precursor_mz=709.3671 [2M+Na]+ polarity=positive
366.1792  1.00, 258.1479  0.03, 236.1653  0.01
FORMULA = C19H25N3O3
FRAGMENTS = 366.1792 C19H25N3NaO3+
SMILES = c1(-c2noc(CCC(=O)N(CC3CC3)C3CCCCC3)n2)ccoc1
INSTRUMENT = Bruker timsTOF Pro 2
COLLISION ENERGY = 40 eV
CCS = 260.9
